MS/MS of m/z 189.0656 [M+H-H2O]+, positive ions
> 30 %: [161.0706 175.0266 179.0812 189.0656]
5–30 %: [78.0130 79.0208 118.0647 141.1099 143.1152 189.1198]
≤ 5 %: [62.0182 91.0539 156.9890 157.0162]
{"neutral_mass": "206.0691", "formula": "C10H10N2O3", "smiles": "O=C(O)c1cccc(N2CCNC2=O)c1", "instrument": "Orbitrap ID-X", "collision_energy": "20% (normalized)"}
